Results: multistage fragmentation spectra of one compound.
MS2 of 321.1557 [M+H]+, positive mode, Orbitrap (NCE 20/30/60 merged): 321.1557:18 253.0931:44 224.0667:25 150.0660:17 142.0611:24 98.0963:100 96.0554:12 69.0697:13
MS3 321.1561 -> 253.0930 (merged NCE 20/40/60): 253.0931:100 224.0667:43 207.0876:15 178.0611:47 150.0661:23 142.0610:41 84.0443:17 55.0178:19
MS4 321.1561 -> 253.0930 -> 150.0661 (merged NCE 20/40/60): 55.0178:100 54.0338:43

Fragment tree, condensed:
C15H21N4O4+ -(C5H8)-> C10H13N4O4+ -(C3H5NO3)-> C7H8N3O+
{"formula": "C15H20N4O4", "smiles": "C1(N2CC(C(=O)Nc3cnn(CC(=O)O)c3)CC2=O)CCCC1"}
